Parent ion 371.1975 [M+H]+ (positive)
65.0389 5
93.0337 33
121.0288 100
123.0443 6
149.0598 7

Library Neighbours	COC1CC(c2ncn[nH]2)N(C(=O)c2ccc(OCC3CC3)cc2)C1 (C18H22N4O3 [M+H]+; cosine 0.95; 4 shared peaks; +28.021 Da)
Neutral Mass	370.1893
Candidate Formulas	C14H32ClN4O3P (+0.5 ppm), C21H26N2O4 (+2.6 ppm), C18H30N2O4S (-6.5 ppm), C21H29ClF2O (+7.4 ppm), C14H31FN4O2S2 (+8.0 ppm); 59 CHNOPSFCl formulas within 10 ppm
Formula	C21H26N2O4
Fragments	149.0598 C9H9O2+, 123.0443 C7H7O2+, 121.0288 C7H5O2+, 93.0337 C6H5O+, 65.0389 C5H5+
Smiles	CCOc1ccc(C(=O)N2CCC(NC(=O)c3cc(C)oc3C)CC2)cc1
Instrument	Bruker timsTOF Pro 2
Collision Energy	60 eV
Ccs	199.3
